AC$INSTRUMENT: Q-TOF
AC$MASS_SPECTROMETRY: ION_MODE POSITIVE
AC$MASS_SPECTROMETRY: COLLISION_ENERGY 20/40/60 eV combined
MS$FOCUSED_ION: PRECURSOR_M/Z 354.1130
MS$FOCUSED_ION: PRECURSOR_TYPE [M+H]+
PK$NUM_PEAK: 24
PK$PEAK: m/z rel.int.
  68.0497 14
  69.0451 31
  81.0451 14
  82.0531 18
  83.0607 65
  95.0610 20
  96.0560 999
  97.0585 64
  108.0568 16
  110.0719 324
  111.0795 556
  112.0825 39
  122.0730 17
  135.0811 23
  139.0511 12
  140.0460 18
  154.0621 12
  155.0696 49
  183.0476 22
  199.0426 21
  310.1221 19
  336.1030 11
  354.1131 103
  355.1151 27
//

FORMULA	C15H19N3O5S
GROUPS	carboxylic acid; methoxy; sulfonamide; benzene ring; pyrazole
SMILES	COc1cc(C)c(S(=O)(=O)NC(C(=O)O)c2ccnn2C)cc1C
